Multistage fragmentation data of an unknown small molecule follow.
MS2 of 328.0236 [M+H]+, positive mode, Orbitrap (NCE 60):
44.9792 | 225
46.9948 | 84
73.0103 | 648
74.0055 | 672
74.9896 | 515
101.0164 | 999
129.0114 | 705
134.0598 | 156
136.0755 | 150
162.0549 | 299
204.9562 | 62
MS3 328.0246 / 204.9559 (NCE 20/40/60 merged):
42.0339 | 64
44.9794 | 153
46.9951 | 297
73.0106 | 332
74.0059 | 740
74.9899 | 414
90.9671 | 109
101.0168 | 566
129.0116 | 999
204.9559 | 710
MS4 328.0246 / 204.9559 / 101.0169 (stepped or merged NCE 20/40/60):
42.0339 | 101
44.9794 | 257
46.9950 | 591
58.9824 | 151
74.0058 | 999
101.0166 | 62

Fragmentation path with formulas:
C12H14N3O2S3+, minus C7H9NO gives C5H5N2OS3+
Give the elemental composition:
C12H13N3O2S3
Deduced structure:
COc1ccc(NC(=O)CSc2nnc(SC)s2)cc1
